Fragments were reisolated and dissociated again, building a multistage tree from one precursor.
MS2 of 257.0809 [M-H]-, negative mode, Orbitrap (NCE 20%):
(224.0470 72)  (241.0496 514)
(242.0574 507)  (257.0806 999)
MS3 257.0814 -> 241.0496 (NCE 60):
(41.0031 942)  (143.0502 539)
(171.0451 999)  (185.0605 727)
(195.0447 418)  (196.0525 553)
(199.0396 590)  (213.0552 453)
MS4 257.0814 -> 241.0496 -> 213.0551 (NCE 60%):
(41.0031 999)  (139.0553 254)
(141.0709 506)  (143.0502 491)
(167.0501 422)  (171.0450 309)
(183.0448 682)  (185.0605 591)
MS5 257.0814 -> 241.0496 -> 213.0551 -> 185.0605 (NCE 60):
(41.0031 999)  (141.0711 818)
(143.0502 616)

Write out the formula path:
C15H13O4- -(CH4)-> C14H9O4- -(CO)-> C13H9O3- -(CO)-> C12H9O2-
FORMULA: C15H14O4
SMILES: COc1cc(C=Cc2cc(O)cc(O)c2)ccc1O
NAME: Isorhapontigenin
